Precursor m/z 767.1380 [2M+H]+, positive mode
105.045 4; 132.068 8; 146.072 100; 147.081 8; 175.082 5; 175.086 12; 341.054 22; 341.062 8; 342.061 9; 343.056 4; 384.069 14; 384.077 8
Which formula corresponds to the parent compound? C15H12F3N5O2S
Groups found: aniline nitrogen; sulfonamide; benzene ring; trifluoromethyl
In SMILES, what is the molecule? Cc1nnnn1-c1cccc(NS(=O)(=O)c2ccccc2C(F)(F)F)c1
Which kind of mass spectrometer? Bruker timsTOF Pro 2
Energy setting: 60 eV
Collision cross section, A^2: 266.4
